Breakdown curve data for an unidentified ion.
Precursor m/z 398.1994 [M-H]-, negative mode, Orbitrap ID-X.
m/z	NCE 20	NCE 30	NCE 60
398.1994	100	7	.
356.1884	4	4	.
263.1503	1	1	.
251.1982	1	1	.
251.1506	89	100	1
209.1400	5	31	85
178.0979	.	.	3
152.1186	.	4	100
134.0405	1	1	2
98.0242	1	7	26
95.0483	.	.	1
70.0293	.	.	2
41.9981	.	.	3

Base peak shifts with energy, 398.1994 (C21H25FN5O2-) first, then 152.1186 (C8H14N3-) at the top of the ramp.
{"formula": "C21H26FN5O2", "smiles": "c1c(NC(=O)C(Cc2c[nH]c3cc(F)ccc23)NC(C)=O)n[nH]c1CC(C)(C)C"}
